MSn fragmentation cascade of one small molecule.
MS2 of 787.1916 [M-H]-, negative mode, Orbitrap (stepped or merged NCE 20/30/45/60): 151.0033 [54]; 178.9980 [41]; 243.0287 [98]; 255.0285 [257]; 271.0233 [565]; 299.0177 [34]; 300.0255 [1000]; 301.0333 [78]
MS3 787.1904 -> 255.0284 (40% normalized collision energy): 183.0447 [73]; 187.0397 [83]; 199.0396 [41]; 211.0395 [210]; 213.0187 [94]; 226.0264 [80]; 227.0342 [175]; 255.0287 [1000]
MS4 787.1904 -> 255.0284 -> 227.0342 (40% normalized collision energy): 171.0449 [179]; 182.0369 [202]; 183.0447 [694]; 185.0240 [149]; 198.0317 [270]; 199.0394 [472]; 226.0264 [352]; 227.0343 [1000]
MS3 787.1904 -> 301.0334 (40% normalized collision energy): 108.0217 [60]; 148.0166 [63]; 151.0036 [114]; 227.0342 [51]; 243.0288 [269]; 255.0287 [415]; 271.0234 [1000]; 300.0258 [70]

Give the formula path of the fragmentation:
C33H39O22- -(C19H32O17)-> C14H7O5- -(CO)-> C13H7O4-
C33H39O22- -(C18H30O15)-> C15H9O7-
{"formula": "C33H40O22", "class": "Flavonoids / Flavonoid glycosides", "np_class": "Shikimates and Phenylpropanoids / Flavonoids / Flavonols", "smiles": "C1(OC2OC(CO)C(O)C(O)C2O)C(OC2C(Oc3c(-c4ccc(O)c(O)c4)oc4cc(O)cc(O)c4c3=O)OC(CO)C(O)C2O)OC(CO)C(O)C1O", "main_genus": "Pisum"}
